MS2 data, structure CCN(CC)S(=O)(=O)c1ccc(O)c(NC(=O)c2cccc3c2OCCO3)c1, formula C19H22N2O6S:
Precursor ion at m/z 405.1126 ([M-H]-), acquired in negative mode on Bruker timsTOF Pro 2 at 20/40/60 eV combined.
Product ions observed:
strong (>30%): 269.0694 405.1137 [C19H21N2O6S-]
medium (5-30%): 107.0381 [C6H5NO-] 133.0179 [C7H3NO2-] 134.0271 [C4H8NO2S-] 182.0617 [C12H8NO-] 226.0511 [C13H8NO3-] 285.0651
weak (<5%): 108.0222 [C6H4O2-] 243.0809 [C10H15N2O3S-] 333.0314
